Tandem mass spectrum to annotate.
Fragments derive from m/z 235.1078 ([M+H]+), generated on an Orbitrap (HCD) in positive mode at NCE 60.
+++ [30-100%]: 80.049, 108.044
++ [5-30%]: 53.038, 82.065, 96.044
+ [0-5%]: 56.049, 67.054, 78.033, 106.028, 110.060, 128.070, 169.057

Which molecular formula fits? C12H14N2O3
Predicted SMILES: C1(C(=O)O)CCN(C(=O)c2cccnc2)CC1
